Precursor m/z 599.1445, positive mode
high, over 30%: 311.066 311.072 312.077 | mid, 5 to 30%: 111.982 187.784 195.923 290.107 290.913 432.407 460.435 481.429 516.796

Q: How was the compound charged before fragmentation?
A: [2M+Na]+
Q: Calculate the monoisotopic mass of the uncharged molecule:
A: 288.0780
Q: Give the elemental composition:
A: C11H16N2O5S
Q: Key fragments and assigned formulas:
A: 111.982 C2H3NNaOS+
Q: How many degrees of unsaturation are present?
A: 5
Q: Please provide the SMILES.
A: n1occc1CS(=O)(=O)N1CCCCC1CC(=O)O
Q: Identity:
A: 2-{1-[(1,2-oxazol-3-yl)methanesulfonyl]piperidin-2-yl}acetic acid
Q: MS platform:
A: Bruker timsTOF Pro 2
Q: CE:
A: 20 eV
Q: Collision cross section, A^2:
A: 222.4
